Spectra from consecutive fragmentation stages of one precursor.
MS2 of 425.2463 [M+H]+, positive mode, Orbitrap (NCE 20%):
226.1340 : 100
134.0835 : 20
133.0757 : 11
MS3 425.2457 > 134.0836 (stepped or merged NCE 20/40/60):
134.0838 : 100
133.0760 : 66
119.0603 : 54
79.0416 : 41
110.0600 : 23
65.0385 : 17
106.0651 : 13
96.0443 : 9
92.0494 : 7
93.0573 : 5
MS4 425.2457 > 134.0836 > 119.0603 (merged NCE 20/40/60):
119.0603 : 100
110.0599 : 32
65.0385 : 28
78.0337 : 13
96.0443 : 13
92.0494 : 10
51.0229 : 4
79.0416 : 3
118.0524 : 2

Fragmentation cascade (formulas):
C26H29N6+ -(C18H19N4)-> C8H10N2+ -(CH3)-> C7H7N2+
Formula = C26H28N6
Class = Pyridines and derivatives / 2-pyridylmethylamines
Smiles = c1ccc(CN(CCN(Cc2ccccn2)Cc2ccccn2)Cc2ccccn2)nc1
Name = TPEN
